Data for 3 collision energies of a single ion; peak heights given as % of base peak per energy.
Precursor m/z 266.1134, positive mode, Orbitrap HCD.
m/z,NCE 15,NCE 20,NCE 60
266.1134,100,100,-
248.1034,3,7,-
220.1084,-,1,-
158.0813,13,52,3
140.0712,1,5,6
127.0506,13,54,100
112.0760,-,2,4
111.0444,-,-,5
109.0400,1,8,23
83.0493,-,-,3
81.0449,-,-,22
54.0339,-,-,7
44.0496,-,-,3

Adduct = [M+H]+
Formula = C12H15N3O4
Smiles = Cc1nc(C(=O)N2CC3COCC3(C(=O)O)C2)c[nH]1
